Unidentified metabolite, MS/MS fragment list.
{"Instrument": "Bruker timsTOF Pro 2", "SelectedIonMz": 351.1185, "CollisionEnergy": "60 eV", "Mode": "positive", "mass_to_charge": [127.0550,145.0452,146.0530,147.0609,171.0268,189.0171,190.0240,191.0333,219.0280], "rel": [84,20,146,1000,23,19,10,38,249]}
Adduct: [M+H]+
Neutral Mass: 350.1100
Precursor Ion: C17H20FN2O3S+
Fragments: 219.0280 C12H8FOS+, 191.0333 C11H8FS+
Formula: C17H19FN2O3S
Rdbe: 9
Groups: amide, carbamate, benzene ring, thiophene, aryl fluoride
Smiles: C(CNC(=O)c1cc(C)c(-c2ccc(F)cc2)s1)NC(=O)OCC
